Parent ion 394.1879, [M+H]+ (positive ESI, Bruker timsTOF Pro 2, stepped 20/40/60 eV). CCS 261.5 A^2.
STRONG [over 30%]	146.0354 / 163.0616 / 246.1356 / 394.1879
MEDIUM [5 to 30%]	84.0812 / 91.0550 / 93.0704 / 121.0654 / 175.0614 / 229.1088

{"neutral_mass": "393.1801", "precursor_ion": "C21H24N5O3+", "fragments": "246.1356 C12H16N5O+; 229.1088 C12H13N4O+; 175.0614 C8H7N4O+; 163.0616 C7H7N4O+; 146.0354 C7H4N3O+; 121.0654 C8H9O+; 91.0550 C7H7+; 84.0812 C5H10N+", "diagnostic_ions": "91.0550 = benzyl/tropylium, 84.0812 = tetrahydropyridinium (piperidine type)", "formula": "C21H23N5O3", "rdbe": "13", "groups": "amide, methoxy, benzene ring, piperidine, imidazole, pyrimidine", "smiles": "c1(OC)ccccc1CC(=O)N1CCC(NC(=O)c2cn3cccnc3n2)CC1", "name": "N-{1-[2-(2-methoxyphenyl)acetyl]piperidin-4-yl}imidazo[1,2-a]pyrimidine-2-carboxamide"}
